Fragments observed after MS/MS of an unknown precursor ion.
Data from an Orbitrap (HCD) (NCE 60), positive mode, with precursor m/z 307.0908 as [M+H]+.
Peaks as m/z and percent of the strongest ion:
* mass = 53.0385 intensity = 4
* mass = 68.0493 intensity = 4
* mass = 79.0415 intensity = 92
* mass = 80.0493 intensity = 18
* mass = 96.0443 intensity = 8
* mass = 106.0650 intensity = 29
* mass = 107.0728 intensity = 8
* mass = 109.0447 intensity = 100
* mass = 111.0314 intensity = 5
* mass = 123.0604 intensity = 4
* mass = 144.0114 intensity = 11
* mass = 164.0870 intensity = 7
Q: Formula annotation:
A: C15H15FN2O2S
Q: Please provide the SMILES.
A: c1(S(=O)(=O)N(Cc2ccc(F)cc2)C2CC2)cccnc1
